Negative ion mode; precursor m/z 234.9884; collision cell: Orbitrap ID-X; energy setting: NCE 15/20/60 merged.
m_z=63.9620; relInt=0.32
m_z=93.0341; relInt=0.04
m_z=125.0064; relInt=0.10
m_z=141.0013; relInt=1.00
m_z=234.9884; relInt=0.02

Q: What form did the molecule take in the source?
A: [M-H]-
Q: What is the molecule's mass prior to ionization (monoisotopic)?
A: 235.9955
Q: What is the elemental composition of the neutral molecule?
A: C8H6F2O4S
Q: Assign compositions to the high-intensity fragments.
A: 141.0013 C6H5O2S-; 125.0064 C6H5OS-; 93.0341 C6H5O-; 63.9620 O2S-
Q: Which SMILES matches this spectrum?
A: O=C(O)c1ccccc1S(=O)(=O)C(F)F
